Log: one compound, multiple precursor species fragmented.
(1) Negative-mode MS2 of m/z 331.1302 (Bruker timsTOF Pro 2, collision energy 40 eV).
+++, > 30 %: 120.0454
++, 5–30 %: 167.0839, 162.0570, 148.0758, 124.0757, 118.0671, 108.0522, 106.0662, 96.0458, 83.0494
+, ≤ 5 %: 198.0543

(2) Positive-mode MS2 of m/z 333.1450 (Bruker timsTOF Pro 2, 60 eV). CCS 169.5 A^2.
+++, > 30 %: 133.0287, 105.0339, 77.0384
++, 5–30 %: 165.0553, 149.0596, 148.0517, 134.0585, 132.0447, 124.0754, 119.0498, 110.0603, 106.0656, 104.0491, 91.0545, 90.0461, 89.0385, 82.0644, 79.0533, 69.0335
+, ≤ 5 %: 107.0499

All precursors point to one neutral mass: 332.1375 from 331.1302 as [M-H]-; 332.1377 from 333.1450 as [M+H]+.
formula	C17H20N2O5
fragments	from the [M-H]- precursor, 167.0839 C8H11N2O2-; 148.0758 C9H10NO-; 120.0454 C7H6NO-; 106.0662 C7H8N-; 96.0458 C5H6NO-
smiles	O(C)c1ccc(CNC(=O)CCc2c(C)noc2C)cc1C(=O)O
